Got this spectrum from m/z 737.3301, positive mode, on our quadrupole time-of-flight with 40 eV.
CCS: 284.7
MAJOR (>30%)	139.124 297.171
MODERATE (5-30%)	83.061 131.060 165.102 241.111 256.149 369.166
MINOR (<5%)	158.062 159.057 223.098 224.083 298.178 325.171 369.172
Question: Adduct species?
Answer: [2M+H]+
Question: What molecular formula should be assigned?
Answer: C18H20N6O3
Question: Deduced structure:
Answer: Cn1nc(C(C)(C)C)cc1C(=O)Nc1cccc(-n2cc(C(=O)O)nn2)c1
